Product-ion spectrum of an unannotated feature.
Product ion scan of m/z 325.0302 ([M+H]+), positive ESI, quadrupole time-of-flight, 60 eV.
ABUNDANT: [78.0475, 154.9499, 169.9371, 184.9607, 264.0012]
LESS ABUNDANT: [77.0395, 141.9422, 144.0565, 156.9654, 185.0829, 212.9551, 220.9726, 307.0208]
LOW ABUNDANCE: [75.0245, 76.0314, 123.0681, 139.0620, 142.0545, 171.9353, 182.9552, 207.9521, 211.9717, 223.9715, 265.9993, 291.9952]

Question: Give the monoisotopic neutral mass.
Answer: 324.0222
Question: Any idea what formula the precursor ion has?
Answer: C12H14BrN4O2+
Question: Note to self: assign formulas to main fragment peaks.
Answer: 184.9607 C7H6BrO+; 154.9499 C6H4Br+; 78.0475 C6H6+
Question: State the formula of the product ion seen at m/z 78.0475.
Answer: C6H6+
Question: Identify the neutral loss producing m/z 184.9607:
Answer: C5H8N4O
Question: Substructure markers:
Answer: 77.0395 = phenyl
Question: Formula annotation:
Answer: C12H13BrN4O2
Question: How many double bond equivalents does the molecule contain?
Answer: 8
Question: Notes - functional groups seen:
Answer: amide, methoxy, benzene ring, aryl bromide
Question: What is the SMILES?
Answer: COc1cc(Br)cc(C(=O)Nc2nc(C)n(C)n2)c1
Question: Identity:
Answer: 3-bromo-N-(1,5-dimethyl-1H-1,2,4-triazol-3-yl)-5-methoxybenzamide
